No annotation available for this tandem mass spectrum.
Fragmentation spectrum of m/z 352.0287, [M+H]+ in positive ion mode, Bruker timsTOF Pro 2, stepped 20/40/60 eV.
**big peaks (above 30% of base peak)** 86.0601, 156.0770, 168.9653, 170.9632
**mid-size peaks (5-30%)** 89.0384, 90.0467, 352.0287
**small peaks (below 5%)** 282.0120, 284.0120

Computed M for [M+H]+: 352.0287 - 1.0073 = 351.0214
The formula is C14H14BrN3O3 (-1.2 ppm, RDBE 9).
Going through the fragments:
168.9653 C7H6Br+, loss of C7H9N3O3
156.0770 C6H10N3O2+, loss of C8H5BrO
90.0467 C7H6+, loss of C7H9BrN3O3
89.0384 C7H5+, loss of C7H10BrN3O3
86.0601 C4H8NO+, loss of C10H7BrN2O2
Which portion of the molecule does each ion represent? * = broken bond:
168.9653 *Cc1ccccc1Br
156.0770 *N1CCOCC1c1ncon1
90.0467 *Cc1ccccc1*
89.0384 *Cc1ccccc1*
Answer: C14H14BrN3O3, O=C(Cc1ccccc1Br)N1CCOCC1c1ncon1
Note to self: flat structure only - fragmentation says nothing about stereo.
